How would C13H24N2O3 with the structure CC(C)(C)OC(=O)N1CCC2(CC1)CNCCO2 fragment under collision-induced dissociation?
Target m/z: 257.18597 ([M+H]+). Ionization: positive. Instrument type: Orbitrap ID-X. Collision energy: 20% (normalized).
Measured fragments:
57.06983	9
96.08069	34
140.10699	12
157.13351	70
201.12338	100
257.18611	6
